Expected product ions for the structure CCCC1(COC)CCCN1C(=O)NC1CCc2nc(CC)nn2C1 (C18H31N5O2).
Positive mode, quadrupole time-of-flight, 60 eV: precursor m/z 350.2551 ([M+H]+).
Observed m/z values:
78.035 , 21 C5H4N+ / 95.061 , 35 C5H7N2+ / 98.072 , 26 C4H8N3+ / 110.072 , 54 C5H8N3+ / 111.080 , 255 C7H11O+ / 124.088 , 96 C6H10N3+ / 126.128 , 50 C8H16N+ / 135.080 , 34 C9H11O+ / 148.088 , 53 C8H10N3+ / 150.103 , 376 C8H12N3+ / 178.086 , 43 C10H12NO2+ / 193.109 , 999 C9H13N4O+
